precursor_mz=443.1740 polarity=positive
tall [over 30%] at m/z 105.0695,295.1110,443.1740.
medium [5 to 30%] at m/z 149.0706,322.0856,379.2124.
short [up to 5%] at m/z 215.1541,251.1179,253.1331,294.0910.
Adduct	[M+H]+
Formula	C22H26N4O4S
Fragments	322.0856 C14H16N3O4S+; 295.1110 C14H19N2O3S+; 215.1541 C14H19N2+; 149.0706 C8H9N2O+; 105.0695 C8H9+
Rdbe	12
Smiles	Cc1cccc(CNC(=O)C2CCN(S(=O)(=O)c3ccc(-c4cc(C)[nH]n4)o3)CC2)c1
Name	1-{[5-(3-METHYL-1H-PYRAZOL-5-YL)FURAN-2-YL]SULFONYL}-N-[(3-METHYLPHENYL)METHYL]PIPERIDINE-4-CARBOXAMIDE
Instrument	Orbitrap ID-X
Collision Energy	20% (normalized)
